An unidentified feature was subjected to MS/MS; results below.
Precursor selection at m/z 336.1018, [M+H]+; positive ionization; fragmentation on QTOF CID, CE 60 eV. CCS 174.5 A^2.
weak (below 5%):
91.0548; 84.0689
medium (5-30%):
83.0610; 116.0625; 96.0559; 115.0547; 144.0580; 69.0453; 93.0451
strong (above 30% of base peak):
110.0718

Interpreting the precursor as [M+H]+ gives M = 336.1018 - 1.0073, i.e. 335.0945 Da.
Formula: C15H17N3O4S, +1.6 ppm, RDBE 9 (one of 75 candidates at 10 ppm).
Proposed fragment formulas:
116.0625 C9H8+, loss of C6H10N3O4S
115.0547 C9H7+, loss of C6H11N3O4S
110.0718 C5H8N3+, loss of C10H10O4S
96.0559 C4H6N3+, loss of C11H12O4S
83.0610 C4H7N2+, loss of C11H11NO4S
Bond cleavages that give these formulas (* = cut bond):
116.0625 *c1cc(*)c2c(c1)CCC2
115.0547 *c1cc(*)c2c(c1)CCC2
110.0718 *N(C)c1cnn(C)c1
83.0610 *c1cnn(C)c1
Identified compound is 7-[methyl(1-methyl-1H-pyrazol-4-yl)sulfamoyl]-2,3-dihydro-1H-indene-5-carboxylic acid; C15H17N3O4S; OC(=O)c1cc2c(c(S(=O)(=O)N(C)c3cnn(C)c3)c1)CCC2
